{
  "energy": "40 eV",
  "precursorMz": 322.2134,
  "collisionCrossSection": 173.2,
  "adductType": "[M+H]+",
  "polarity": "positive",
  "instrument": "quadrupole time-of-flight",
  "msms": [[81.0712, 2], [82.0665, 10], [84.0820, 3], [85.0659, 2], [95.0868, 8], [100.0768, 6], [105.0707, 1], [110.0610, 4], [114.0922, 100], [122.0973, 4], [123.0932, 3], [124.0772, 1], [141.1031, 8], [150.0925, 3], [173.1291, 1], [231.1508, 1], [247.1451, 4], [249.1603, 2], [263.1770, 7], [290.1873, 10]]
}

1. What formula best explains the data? C17H27N3O3
2. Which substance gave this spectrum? 1-[2-(1-cyanocyclohexyl)acetyl]-2-(methoxymethyl)-N-methylpyrrolidine-2-carboxamide
3. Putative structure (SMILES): CNC(=O)C1(COC)CCCN1C(=O)CC1(C#N)CCCCC1
